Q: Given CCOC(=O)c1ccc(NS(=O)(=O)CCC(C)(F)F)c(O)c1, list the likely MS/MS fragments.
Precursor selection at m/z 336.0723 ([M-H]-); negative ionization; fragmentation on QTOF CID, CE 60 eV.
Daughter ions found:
107.0384 999
63.9637 736 O2S-
106.0301 331 C6H4NO-
157.0127 139
150.0191 73
64.9710 37 HO2S-
180.0653 34
137.0068 30
Ion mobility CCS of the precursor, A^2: 174.3
